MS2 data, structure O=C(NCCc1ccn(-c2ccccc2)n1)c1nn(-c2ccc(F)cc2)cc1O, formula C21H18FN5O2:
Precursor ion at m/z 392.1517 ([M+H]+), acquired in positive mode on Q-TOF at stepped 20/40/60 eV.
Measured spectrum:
77.039/2 [C6H5+]
91.055/4
95.030/8 [C6H4F+]
104.050/3
118.066/4
122.041/17
130.066/4
144.081/5
171.092/100
188.119/19 [C11H14N3+]
205.041/49 [C10H6FN2O2+]
214.098/2
374.141/3 [C21H17FN5O+]
392.153/77 [C21H19FN5O2+]
Collision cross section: 196.5
